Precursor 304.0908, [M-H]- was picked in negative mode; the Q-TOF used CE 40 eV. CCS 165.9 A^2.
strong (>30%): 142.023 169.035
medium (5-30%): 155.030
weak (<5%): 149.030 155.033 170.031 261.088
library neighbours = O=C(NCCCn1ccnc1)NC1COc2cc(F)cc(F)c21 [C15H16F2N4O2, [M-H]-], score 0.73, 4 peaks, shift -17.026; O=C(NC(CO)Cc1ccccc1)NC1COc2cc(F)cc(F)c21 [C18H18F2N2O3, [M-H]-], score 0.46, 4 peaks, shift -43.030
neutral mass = 305.0976
formula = C15H13F2N3O2
fragments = 169.035 C8H5F2NO-
rdbe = 10
groups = urea, benzene ring, pyridine, aryl fluoride
smiles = O=C(NCc1cccnc1)NC1COc2cc(F)cc(F)c21
name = 3-(4,6-difluoro-2,3-dihydro-1-benzofuran-3-yl)-1-[(pyridin-3-yl)methyl]urea
